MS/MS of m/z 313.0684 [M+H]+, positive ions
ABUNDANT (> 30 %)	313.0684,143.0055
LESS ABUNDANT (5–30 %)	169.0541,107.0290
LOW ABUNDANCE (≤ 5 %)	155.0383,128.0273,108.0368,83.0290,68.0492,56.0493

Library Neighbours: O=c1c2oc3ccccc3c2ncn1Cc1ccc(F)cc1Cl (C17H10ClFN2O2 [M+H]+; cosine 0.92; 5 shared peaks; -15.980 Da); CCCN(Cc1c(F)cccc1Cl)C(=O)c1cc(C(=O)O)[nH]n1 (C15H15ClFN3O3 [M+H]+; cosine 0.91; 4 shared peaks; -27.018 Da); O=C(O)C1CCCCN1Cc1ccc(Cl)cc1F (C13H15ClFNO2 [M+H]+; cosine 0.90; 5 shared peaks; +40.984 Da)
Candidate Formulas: C13H14ClFN4S (-0.2 ppm), C13H13F5OS (+1.3 ppm), C18H13FO2S (-2.9 ppm), C12H13ClN4O4 (-4.5 ppm); 38 CHNOPSFCl formulas within 5 ppm
Formula: C13H14ClFN4S
Fragments: 169.0541 C6H9N4S+; 143.0055 C7H5ClF+; 107.0290 C7H4F+
Smiles: Fc1cccc(Cl)c1CN1CCN(c2cnsn2)CC1
Instrument: Orbitrap ID-X, MSn scans merged into one pseudo-MS2
Collision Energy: merged NCE 15/20/40/45/60
